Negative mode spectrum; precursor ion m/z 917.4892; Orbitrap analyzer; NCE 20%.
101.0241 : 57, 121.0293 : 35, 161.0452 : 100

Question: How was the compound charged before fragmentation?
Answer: [M+HCOO]-
Question: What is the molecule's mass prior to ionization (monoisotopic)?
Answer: 872.4922
Question: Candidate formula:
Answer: C48H72O14
Question: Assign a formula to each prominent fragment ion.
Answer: 161.0452 C6H9O5-; 121.0293 C7H5O2-; 101.0241 C4H5O3-
Question: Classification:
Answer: Prenol lipids / Triterpenoids
Question: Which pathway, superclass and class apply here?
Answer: Terpenoids > Triterpenoids > Oleanane triterpenoids
Question: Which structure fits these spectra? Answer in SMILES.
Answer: CC1(C)CC(OC(=O)c2ccccc2)C2(CO)C(O)CC3(C)C(=CCC4C5(C)CCC(OC6OCC(O)C(OC7OC(CO)C(O)C(O)C7O)C6O)C(C)(C)C5CCC43C)C2C1
